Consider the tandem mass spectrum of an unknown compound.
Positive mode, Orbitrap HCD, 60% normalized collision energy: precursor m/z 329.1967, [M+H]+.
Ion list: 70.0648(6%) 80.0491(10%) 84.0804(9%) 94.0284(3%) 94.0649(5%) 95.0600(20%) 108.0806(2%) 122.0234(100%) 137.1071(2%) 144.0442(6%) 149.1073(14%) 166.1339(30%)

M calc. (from [M+H]+): 329.1967 - 1.0073 = 328.1894 Da
Candidates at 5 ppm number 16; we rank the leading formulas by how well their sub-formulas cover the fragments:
C18H24N4O2 -1.5 ppm, 100%
C11H21FN10O +3.2 ppm, 49%
C13H25ClN8 +1.1 ppm, 47%
C11H24N10S -3.6 ppm, 47%
Anyone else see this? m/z 122.0234 fits C6H4NO2+ from C18H24N4O2 but nothing from C11H21FN10O.
The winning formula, C18H24N4O2, shows a -1.5 ppm deviation and RDBE 9.
Peak-by-peak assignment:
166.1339 C9H16N3+, loss of C9H9NO2
149.1073 C9H13N2+, loss of C9H12N2O2
122.0234 C6H4NO2+, loss of C12H21N3
95.0600 C5H7N2+, loss of C13H18N2O2
80.0491 C5H6N+, loss of C13H19N3O2
Substructure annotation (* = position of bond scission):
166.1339 *N1CCCC(c2cnn(C)c2)C1
149.1073 *CCCC(C*)c1cnn(C)c1
122.0234 *Oc1ccc(C(*)=O)cn1
95.0600 *C(*)c1cnn(C)c1
Spectrum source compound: C1CCC(c2cnn(C)c2)CN1C(=O)c1ccc(OC(C)C)nc1, C18H24N4O2.
